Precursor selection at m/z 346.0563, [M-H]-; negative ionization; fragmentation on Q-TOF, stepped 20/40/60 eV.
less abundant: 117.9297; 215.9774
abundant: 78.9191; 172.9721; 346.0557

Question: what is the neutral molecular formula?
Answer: C16H18BrN3O
Question: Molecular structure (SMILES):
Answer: CCc1n[nH]c(C(=O)NC2CCc3ccccc3C2)c1Br
